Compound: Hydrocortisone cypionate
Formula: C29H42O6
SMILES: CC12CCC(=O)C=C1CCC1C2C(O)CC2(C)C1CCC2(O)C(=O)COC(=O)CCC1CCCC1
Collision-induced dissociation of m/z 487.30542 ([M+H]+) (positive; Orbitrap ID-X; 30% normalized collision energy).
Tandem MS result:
s, >30%: m/z 79.05381 [C6H7+] / 107.08505 [C8H11+] / 125.09558 [C8H13O+] / 309.18460 [C21H25O2+] / 327.19504 [C21H27O3+]
m, 5-30%: m/z 97.06439 [C6H9O+] / 101.05933 [C5H9O2+] / 119.08509 [C9H11+] / 121.06439 [C8H9O+] / 135.07994 [C9H11O+] / 187.11150 [C13H15O+] / 213.12753 [C15H17O+] / 239.14276 [C17H19O+] / 241.15830 [C17H21O+] / 251.14172 [C18H19O+] / 267.17386 [C19H23O+] / 281.18970 [C20H25O+] / 291.17441 [C21H23O+] / 345.20508 [C21H29O4+]
